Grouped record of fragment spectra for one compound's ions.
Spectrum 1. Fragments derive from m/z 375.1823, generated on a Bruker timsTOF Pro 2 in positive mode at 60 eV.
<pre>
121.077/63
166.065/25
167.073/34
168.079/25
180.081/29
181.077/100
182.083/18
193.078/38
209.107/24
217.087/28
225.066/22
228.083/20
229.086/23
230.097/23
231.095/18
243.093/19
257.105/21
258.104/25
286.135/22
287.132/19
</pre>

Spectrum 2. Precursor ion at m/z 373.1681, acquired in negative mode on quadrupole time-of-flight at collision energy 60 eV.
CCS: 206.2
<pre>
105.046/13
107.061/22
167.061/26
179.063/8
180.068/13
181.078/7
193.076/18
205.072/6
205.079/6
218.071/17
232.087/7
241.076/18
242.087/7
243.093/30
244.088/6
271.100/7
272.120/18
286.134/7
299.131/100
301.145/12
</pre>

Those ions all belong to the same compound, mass 374.1750 from 375.1823 as [M+H]+, 374.1754 from 373.1681 as [M-H]-.
What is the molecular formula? C22H22N4O2
Assigned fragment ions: from the [M-H]- precursor, 299.131 C19H15N4-, 243.093 C17H11N2-, 241.076 C17H9N2-, 167.061 C11H7N2-, 107.061 C6H7N2-
Structure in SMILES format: CCN1CC(=Cc2cc3n(n2)CCC3)c2nc3ccccc3c(C(=O)O)c2C1
